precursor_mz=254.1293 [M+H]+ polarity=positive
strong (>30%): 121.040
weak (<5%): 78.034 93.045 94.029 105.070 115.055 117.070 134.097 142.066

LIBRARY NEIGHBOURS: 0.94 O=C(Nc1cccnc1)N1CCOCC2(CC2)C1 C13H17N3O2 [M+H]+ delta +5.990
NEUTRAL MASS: 253.1215
FORMULA: C15H15N3O
FRAGMENTS: 142.066 C10H8N+; 134.097 C9H12N+; 121.040 C6H5N2O+
SMILES: O=C(Nc1cccnc1)N1CCc2ccccc2C1
INSTRUMENT: Bruker timsTOF Pro 2
COLLISION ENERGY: 40 eV
CCS: 163.9
